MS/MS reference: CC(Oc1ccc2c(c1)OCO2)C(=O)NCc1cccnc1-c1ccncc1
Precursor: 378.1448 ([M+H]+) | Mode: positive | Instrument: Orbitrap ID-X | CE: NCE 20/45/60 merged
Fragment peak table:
168.0680:100[C11H8N2+] 169.0758:8[C11H9N2+] 182.0837:4 183.0915:22 184.0866:8[C11H10N3+] 240.1129:4[C14H14N3O+] 241.1209:10 378.1446:62[C21H20N3O4+]
